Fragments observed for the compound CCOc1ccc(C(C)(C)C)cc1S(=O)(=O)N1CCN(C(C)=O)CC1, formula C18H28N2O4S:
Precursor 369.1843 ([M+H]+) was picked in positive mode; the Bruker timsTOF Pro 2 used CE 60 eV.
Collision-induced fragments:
182.0405:999[C9H10O2S+] 133.0659:592 121.0658:591[C8H9O+] 105.0709:522[C8H9+] 85.0774:331[C4H9N2+] 134.0730:320 154.0089:287[C7H6O2S+] 91.0554:271[C7H7+] 148.0889:231[C10H12O+] 149.0968:210[C10H13O+] 77.0398:170[C6H5+] 120.0946:153[C9H12+] 119.0869:132[C9H11+] 103.0549:118[C8H7+] 164.0296:107[C9H8OS+] 117.0707:93[C9H9+] 111.0268:92 135.0451:91 151.0582:90[C9H11S+] 136.0353:80
CCS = 191.8
